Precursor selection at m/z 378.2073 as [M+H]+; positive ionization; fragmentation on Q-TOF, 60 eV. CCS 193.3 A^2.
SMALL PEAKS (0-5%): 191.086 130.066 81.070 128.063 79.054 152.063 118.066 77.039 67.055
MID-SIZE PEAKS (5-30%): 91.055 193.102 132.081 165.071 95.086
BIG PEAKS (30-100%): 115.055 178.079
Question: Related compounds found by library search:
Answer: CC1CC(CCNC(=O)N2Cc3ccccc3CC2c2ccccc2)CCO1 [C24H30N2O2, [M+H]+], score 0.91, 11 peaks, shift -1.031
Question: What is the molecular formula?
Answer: C24H27NO3
Question: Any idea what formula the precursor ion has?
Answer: C24H28NO3+
Question: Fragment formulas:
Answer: 193.102 C15H13+; 178.079 C14H10+; 132.081 C9H10N+; 115.055 C9H7+; 91.055 C7H7+
Question: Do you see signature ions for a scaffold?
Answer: 91.055 = benzyl/tropylium
Question: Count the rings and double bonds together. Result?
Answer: 12
Question: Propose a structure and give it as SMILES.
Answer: O=C(O)C1CCC(CC(=O)N2Cc3ccccc3CC2c2ccccc2)CC1
